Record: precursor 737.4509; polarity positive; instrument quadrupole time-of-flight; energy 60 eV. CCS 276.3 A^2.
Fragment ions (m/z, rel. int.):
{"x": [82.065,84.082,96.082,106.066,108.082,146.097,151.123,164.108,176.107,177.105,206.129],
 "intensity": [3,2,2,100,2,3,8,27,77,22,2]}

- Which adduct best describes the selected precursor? [2M+H]+
- Give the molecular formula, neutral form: C21H28N4O2
- Major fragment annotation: 176.107 C11H14NO+, 164.108 C10H14NO+, 151.123 C9H15N2+, 106.066 C7H8N+, 82.065 C5H8N+
- Diagnostic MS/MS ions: 84.082 = tetrahydropyridinium (piperidine type)
- Identify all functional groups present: amide, urea, benzene ring, piperidine
- Suggested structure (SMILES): CC(C)C(=O)Nc1ccc(CNC(=O)N2CCC(n3cccc3)CC2)cc1
